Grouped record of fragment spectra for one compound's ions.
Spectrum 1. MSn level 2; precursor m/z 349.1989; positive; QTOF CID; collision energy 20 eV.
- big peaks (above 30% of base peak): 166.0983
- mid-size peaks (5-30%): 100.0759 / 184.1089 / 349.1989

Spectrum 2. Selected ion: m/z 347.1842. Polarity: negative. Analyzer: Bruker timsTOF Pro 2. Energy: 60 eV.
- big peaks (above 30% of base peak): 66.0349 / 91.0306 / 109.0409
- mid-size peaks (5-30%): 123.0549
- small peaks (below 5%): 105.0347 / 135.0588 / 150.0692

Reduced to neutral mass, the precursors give 348.1916 from 349.1989 as [M+H]+, 348.1915 from 347.1842 as [M-H]-.
formula: C16H24N6O3
fragments: from the [M+H]+ precursor, 184.1089 C8H14N3O2+; 166.0983 C8H12N3O+; 100.0759 C5H10NO+
smiles: CCCc1cc(NC(=O)N2CC(OC)CC2c2nc(C)no2)n(C)n1
